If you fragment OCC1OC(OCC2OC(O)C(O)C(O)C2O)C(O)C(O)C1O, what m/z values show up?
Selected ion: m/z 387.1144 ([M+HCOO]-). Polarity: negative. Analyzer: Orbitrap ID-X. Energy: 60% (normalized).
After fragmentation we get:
44.998:6 59.013:100 71.013:55 73.029:8 83.013:2 85.029:8 87.008:2 89.024:34 95.013:4 101.024:26 113.024:14 119.034:2 135.044:2 161.044:3 221.066:11
